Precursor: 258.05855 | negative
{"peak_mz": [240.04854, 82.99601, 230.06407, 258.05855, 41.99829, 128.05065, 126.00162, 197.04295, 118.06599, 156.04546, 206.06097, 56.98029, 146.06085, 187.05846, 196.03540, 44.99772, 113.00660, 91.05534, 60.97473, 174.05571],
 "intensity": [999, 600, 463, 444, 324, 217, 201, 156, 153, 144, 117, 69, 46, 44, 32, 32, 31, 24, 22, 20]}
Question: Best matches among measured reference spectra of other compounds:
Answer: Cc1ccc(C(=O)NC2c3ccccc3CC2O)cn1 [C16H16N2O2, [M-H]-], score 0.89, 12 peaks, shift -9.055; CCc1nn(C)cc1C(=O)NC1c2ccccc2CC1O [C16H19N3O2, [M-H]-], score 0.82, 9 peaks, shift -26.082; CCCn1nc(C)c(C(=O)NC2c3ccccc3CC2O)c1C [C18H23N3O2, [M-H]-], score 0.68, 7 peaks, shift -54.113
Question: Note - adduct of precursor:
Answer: [M-H]-
Question: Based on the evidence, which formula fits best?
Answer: C14H13NO2S
Question: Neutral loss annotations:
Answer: H2O (water) to 240.04854, CO (carbon monoxide) to 230.06407
Question: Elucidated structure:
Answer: O=C(NC1c2ccccc2CC1O)c1ccsc1
Question: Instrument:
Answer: Orbitrap ID-X, MSn scans merged into one pseudo-MS2
Question: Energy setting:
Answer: NCE 20/30/40/60 merged
